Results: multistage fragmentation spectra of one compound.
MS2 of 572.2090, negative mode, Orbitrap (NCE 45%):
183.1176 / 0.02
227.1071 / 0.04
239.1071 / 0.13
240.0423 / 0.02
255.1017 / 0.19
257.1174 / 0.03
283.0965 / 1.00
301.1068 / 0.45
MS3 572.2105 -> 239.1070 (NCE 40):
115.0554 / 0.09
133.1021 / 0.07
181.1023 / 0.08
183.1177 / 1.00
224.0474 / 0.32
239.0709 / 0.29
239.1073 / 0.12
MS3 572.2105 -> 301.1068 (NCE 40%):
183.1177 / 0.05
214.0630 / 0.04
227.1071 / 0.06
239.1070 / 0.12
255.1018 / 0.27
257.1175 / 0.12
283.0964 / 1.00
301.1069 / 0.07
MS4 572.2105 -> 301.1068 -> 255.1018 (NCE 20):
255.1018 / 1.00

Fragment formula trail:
C33H34NO6S- -(C17H19NO4S)-> C16H15O2-
Ion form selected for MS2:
[M-H]-
Molecular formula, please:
C33H35NO6S
Chemotaxonomic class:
Benzenoids > Benzene and substituted derivatives > Anilides
Compound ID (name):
TW-37
What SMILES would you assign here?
CC(C)c1ccccc1Cc1cc(C(=O)Nc2ccc(S(=O)(=O)c3ccccc3C(C)(C)C)cc2)c(O)c(O)c1O
